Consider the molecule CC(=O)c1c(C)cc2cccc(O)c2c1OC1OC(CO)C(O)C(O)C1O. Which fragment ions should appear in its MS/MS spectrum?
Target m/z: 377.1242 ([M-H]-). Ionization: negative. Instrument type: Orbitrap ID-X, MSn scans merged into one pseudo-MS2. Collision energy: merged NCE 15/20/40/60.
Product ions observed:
#m/z;rel_int;Annotation
129.0709;21;C10H9-
130.0423;23;
144.0580;421;C10H8O-
155.0502;30;C11H7O-
158.0372;40;
172.0528;625;C11H8O2-
173.0604;720;C11H9O2-
215.0705;1000;C13H11O3-
377.1220;102;C19H21O8-
